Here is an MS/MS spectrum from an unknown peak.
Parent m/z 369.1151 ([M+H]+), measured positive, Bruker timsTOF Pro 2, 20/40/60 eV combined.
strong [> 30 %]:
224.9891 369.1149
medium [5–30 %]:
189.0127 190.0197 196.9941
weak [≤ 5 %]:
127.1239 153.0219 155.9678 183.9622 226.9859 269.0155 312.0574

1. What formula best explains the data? C16H21ClN4O2S
2. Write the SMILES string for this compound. CC1CN(C(=O)c2cn(C)nc2-c2ccc(Cl)s2)CCN1CCO
3. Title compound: 2-{4-[3-(5-chlorothiophen-2-yl)-1-methyl-1H-pyrazole-4-carbonyl]-2-methylpiperazin-1-yl}ethan-1-ol
